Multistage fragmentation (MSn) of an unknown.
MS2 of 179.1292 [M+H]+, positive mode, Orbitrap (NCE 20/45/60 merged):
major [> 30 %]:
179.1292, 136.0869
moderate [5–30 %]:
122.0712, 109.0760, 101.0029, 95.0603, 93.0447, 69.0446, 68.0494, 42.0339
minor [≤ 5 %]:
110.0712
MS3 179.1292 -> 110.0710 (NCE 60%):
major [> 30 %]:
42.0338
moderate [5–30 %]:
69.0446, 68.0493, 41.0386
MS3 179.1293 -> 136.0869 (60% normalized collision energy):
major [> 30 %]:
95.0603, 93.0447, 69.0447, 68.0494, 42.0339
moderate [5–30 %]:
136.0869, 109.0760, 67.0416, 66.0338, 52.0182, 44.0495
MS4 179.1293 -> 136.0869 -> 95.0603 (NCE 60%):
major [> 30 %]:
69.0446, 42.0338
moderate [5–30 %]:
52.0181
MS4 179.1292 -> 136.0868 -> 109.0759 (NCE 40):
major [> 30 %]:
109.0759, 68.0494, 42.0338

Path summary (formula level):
C9H15N4+ -(C4H7N)-> C5H8N3+
C9H15N4+ -(C2H5N)-> C7H10N3+ -(C2H3N)-> C5H7N2+
C9H15N4+ -(C2H5N)-> C7H10N3+ -(CHN)-> C6H9N2+
What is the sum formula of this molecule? C9H14N4
Structure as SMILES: Cc1nccc(N2CCNCC2)n1
